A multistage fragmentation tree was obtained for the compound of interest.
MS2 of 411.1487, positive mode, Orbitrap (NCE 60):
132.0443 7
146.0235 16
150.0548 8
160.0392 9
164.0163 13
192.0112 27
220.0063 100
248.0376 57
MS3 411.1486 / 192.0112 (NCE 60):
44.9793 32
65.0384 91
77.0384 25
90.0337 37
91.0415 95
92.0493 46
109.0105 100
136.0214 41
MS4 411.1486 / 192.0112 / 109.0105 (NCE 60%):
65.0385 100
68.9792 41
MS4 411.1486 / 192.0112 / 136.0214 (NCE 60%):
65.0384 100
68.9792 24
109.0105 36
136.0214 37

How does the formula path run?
C21H23N4O3S+, minus C12H17N3O gives C9H6NO2S+, minus C2O2 gives C7H6NS+
Q: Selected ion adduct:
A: [M+H]+
Q: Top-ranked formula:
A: C21H22N4O3S
Q: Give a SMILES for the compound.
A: O=C(Nc1cccc(C(=O)N2CCN(c3ccccn3)CC2)c1)C1=CSCCO1
Q: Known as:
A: N-{3-[4-(PYRIDIN-2-YL)PIPERAZINE-1-CARBONYL]PHENYL}-5,6-DIHYDRO-1,4-OXATHIINE-2-CARBOXAMIDE
